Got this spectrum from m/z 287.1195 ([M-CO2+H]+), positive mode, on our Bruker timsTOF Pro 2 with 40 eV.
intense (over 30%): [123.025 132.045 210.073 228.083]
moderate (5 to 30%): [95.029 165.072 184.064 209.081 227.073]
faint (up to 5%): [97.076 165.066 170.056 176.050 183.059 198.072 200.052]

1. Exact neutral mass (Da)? 330.1016
2. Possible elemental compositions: C17H15FN2O4 (+1.4 ppm), C17H18N2O3S (-5.3 ppm), C25H14O (-7.3 ppm); 74 CHNOPSFCl formulas within 10 ppm
3. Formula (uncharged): C17H15FN2O4
4. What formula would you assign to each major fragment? 228.083 C14H11FNO+, 210.073 C14H9FN+, 132.045 C8H6NO+, 123.025 C7H4FO+, 95.029 C6H4F+
5. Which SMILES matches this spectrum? O=C(O)CC(=O)NCc1cccc(NC(=O)c2cccc(F)c2)c1
6. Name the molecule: 2-({[3-(3-fluorobenzamido)phenyl]methyl}carbamoyl)acetic acid
